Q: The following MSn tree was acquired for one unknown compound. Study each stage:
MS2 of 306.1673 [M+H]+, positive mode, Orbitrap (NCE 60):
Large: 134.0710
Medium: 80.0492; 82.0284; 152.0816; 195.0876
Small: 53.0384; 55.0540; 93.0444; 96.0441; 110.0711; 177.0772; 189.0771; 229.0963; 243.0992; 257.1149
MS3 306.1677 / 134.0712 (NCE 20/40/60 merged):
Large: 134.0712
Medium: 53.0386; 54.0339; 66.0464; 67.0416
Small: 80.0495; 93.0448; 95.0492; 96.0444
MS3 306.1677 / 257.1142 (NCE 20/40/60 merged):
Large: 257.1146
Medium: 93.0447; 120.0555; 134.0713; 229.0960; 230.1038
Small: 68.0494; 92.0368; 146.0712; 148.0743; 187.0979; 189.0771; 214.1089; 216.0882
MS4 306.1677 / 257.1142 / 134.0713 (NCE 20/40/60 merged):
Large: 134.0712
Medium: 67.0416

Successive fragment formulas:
C13H20N7O2+, minus C6H12N4O2 gives C7H8N3+
C13H20N7O2+, minus CH7NO gives C12H13N6O+, minus C5H5N3O gives C7H8N3+
Question: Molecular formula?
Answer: C13H19N7O2
Question: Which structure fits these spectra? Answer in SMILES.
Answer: n12nc(COC)nc1CCC(NC(=O)Nc1cnn(C)c1)C2
